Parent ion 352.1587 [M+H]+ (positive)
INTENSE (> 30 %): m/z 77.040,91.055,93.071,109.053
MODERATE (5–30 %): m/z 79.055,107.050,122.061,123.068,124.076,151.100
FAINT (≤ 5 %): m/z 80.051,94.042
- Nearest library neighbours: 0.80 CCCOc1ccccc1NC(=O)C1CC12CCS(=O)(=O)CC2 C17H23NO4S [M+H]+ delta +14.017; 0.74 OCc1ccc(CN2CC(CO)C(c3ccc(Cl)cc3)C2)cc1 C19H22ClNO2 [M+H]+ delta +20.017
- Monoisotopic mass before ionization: 351.1504
- Which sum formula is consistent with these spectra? C18H25NO4S
- Which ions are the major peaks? 122.061 C7H8NO+, 109.053 C6H7NO+, 93.071 C7H9+, 91.055 C7H7+, 77.040 C6H5+
- Give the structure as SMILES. CC(C)Oc1ccc(N(C)C(=O)C2CC23CCS(=O)(=O)CC3)cc1
- Which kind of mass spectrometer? Bruker timsTOF Pro 2
- Energy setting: 60 eV
- CCS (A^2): 185.5
